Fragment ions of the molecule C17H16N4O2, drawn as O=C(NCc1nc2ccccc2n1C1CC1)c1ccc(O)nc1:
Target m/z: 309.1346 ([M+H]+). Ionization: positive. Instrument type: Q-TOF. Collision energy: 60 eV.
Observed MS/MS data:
large (> 30 %): 94.0293 [C5H4NO+], 102.0343 [C7H4N+], 122.0242 [C6H4NO2+], 156.0686 [C10H8N2+], 169.0762 [C11H9N2+], 171.0920 [C11H11N2+] | medium (5–30 %): 77.0384 [C6H5+], 129.0524, 130.0654, 131.0613 [C8H7N2+], 132.0690 [C8H8N2+], 143.0612 [C9H7N2+]
CCS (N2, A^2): 175.1
